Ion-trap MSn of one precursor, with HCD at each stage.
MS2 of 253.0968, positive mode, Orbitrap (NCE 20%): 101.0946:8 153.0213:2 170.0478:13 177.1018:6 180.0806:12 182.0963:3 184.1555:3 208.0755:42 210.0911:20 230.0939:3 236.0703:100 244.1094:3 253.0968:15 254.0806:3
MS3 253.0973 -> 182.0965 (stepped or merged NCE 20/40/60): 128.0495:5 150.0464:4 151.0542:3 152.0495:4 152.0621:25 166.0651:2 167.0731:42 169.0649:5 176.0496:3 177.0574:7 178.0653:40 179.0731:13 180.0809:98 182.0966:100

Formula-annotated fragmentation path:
C15H13N2O2+ -(C2HNO2)-> C13H12N+
Adduct:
[M+H]+
What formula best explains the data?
C15H12N2O2
Library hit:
Oxcarbazepine
Translate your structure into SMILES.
NC(=O)N1c2ccccc2CC(=O)c2ccccc21
